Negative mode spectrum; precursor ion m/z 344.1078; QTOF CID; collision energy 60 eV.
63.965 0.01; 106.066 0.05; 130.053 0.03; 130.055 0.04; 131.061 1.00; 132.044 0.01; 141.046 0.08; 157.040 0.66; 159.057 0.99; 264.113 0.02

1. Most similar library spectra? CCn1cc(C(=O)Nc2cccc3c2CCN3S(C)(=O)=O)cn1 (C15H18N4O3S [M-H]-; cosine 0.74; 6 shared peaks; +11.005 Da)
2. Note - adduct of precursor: [M-H]-
3. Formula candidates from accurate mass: C17H19N3O3S (+1.1 ppm), C20H15F4N (+2.9 ppm), C14H23N3O3S2 (-8.7 ppm); 72 CHNOPSFCl formulas within 10 ppm
4. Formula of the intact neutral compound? C17H19N3O3S
5. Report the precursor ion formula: C17H18N3O3S-
6. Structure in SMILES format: CC(C(=O)Nc1cccc2c1CCN2S(C)(=O)=O)c1cccnc1
7. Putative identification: N-(1-methanesulfonyl-2,3-dihydro-1H-indol-4-yl)-2-(pyridin-3-yl)propanamide
